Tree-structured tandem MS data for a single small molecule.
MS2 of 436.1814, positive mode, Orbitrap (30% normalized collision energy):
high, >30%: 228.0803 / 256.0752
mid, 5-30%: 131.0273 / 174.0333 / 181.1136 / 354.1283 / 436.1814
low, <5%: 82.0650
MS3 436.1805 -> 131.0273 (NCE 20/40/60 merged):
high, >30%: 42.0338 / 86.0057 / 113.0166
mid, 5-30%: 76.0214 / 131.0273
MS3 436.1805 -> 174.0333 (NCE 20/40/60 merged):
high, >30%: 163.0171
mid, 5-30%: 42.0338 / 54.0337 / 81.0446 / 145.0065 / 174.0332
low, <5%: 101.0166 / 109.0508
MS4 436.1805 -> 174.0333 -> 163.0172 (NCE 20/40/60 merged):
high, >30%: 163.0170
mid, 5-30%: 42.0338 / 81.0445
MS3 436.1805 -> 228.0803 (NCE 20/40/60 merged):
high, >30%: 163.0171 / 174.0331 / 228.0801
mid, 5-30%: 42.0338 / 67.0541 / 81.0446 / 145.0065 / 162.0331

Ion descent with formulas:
C20H27FN5O3S+ -(C15H19FN2O)-> C5H8N3O2S+
C20H27FN5O3S+ -(C11H13FN2O)-> C9H14N3O2S+
Adduct: [M+H]+
Formula: C20H26FN5O3S
Name: 1-(4-FLUOROPHENYL)-4-{1-[(1-METHYL-1H-IMIDAZOL-4-YL)SULFONYL]PIPERIDINE-4-CARBONYL}PIPERAZINE
Smiles: Cn1cnc(S(=O)(=O)N2CCC(C(=O)N3CCN(c4ccc(F)cc4)CC3)CC2)c1
